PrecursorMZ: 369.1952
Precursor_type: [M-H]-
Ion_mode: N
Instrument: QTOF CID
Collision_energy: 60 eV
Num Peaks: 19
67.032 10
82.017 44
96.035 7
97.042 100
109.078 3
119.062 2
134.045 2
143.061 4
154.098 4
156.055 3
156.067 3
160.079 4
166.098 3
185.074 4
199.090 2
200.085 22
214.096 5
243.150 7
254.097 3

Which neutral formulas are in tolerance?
C11H28FN8O3P (+5.1 ppm), C20H26N4O3 (+5.4 ppm), C19H30O7 (+9.0 ppm); 55 CHNOPSFCl formulas within 10 ppm
Determine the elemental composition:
C20H26N4O3
m/z 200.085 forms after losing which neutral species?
C9H15NO2
Rings/DBs:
10
Candidate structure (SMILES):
c1(NC(CCCC)C(=O)Nc2cc(C)on2)ccc2c(c1)CCCC(=O)N2
